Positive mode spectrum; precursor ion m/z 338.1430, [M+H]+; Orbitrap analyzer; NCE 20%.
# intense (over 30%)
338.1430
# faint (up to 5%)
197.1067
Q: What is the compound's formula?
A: C18H19N5S
Q: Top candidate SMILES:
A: c1cnc2nc(C3CCN(c4nnc(C5CC5)s4)CC3)ccc2c1
